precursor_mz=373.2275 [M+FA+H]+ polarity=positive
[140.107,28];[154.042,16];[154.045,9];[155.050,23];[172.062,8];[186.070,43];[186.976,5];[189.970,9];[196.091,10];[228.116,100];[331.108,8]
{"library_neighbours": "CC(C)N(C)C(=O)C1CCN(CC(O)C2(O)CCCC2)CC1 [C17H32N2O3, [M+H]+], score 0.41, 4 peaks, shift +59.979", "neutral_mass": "326.2140", "formula": "C16H30N4OS", "fragments": "228.116 C10H18N3OS+", "rdbe": "4", "smiles": "COCCc1nsc(N(CCN2CCCCCC2)C(C)C)n1", "name": "N-[2-(azepan-1-yl)ethyl]-3-(2-methoxyethyl)-N-(propan-2-yl)-1,2,4-thiadiazol-5-amine", "instrument": "Bruker timsTOF Pro 2", "collision_energy": "40 eV", "ccs": "181.7"}
